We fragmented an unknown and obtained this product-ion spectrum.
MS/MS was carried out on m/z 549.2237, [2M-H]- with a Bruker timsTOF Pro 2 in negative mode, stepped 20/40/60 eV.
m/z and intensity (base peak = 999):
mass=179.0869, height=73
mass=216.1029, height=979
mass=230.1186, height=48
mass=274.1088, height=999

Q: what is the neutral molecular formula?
C15H17NO4
Best-matching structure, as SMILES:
O=C(O)COc1cccc(C(=O)NCC2CC=CC2)c1
Name:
2-(3-{[(cyclopent-3-en-1-yl)methyl]carbamoyl}phenoxy)acetic acid
